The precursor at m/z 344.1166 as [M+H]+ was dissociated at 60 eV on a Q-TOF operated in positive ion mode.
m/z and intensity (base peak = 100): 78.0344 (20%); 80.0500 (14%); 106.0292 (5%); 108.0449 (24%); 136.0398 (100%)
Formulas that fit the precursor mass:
C18H18ClN3O2 (+1.7 ppm), C8H19ClFN9OS (-3.7 ppm), C12H23Cl2N3O4 (+8.0 ppm); 66 CHNOPSFCl formulas within 10 ppm
Candidate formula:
C18H18ClN3O2
Structure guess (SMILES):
Cn1cccc(C(=O)N2CCN(C3CC3)c3ccc(Cl)cc32)c1=O
